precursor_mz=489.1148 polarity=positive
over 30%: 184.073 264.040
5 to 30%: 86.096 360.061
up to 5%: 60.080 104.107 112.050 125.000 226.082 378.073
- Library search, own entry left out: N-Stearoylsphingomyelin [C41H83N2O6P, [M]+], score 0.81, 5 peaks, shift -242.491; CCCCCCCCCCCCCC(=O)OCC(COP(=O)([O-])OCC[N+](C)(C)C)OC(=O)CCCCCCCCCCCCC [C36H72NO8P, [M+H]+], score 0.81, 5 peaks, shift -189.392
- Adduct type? [M]+
- MolecularFormula: C14H27N4O11P2+
- Exercise: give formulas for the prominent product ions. 360.061 C10H20NO9P2+, 264.040 C5H16NO7P2+, 184.073 C5H15NO4P+, 125.000 C2H6O4P+, 86.096 C5H12N+
- Marker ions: 184.073 = phosphocholine head group, 60.080 = protonated trimethylamine
- Name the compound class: Pyrimidine ribonucleotides
- SMILES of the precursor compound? C[N+](C)(C)CCOP(=O)(O)OP(=O)(O)OCC1OC(n2ccc(N)nc2=O)C(O)C1O
- Which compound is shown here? CDP-choline
- Known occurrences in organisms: Homo sapiens, Caenorhabditis elegans
- MS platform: Orbitrap ID-X
- CE: stepped or merged NCE 20/30/60
